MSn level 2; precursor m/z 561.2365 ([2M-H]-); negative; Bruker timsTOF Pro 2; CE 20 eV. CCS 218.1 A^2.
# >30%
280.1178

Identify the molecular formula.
C12H18F3NO3
